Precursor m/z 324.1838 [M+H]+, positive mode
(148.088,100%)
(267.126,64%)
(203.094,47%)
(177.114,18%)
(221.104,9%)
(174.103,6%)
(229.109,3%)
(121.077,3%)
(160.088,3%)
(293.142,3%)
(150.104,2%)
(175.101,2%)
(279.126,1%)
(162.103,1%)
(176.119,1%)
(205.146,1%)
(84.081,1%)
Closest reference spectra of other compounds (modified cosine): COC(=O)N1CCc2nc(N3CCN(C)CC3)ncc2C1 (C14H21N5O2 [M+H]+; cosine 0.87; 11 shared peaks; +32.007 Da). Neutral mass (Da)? 323.1758. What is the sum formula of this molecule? C15H22FN5O2. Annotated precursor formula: C15H23FN5O2+. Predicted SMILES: CN1CCN(c2ncc3c(n2)CCN(C(=O)OCCF)C3)CC1. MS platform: Bruker timsTOF Pro 2. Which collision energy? 40 eV. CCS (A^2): 184.4.
